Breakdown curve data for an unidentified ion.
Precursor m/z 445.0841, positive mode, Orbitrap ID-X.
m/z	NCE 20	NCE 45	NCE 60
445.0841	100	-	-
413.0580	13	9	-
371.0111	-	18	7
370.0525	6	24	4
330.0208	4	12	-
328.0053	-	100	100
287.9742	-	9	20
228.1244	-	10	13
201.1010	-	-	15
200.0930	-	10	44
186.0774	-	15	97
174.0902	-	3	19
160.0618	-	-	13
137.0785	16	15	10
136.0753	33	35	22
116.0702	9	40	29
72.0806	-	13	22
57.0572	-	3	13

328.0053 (C10H11IN5+) becomes the base peak at high energy, while 445.0841 (C15H22IN6O2+) holds that role at low energy.
How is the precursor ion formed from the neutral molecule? [M+H]+
Assign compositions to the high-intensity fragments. 413.0580 C14H18IN6O+, 371.0111 C11H12IN6O+, 370.0525 C13H17IN5+, 328.0053 C10H11IN5+, 287.9742 C7H7IN5+, 200.0930 C10H10N5+, 72.0806 C4H10N+, 57.0572 C3H7N+
So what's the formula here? C15H21IN6O2
Structure, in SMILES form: COC(=O)NC(C)CNc1nccc(-c2cn(C(C)C)nc2I)n1
